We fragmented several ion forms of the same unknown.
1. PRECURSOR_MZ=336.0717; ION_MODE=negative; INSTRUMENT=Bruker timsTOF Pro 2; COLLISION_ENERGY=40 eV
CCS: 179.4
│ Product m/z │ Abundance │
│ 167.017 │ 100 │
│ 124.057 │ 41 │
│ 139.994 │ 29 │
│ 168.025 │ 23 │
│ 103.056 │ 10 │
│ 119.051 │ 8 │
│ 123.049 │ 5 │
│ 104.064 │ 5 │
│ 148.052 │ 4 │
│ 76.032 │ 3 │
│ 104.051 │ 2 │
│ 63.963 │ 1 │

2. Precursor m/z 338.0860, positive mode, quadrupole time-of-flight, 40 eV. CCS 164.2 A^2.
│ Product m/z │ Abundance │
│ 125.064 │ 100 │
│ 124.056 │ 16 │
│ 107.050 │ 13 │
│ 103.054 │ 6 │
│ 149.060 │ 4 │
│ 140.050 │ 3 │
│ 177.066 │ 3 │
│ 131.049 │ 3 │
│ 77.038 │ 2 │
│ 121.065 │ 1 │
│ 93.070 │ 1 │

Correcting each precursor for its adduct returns 337.0790 from 336.0717 as [M-H]-; 337.0787 from 338.0860 as [M+H]+.
1. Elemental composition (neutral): C16H16FNO4S
2. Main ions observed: from the [M-H]- precursor, 167.017 C8H7O2S-; 148.052 C9H8O2-; 139.994 C6H4O2S-; 124.057 C7H7FN-; 104.064 C8H8-
3. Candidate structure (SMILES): O=S(=O)(Nc1cc(C)ccc1F)c1ccc(CCC(=O)O)cc1
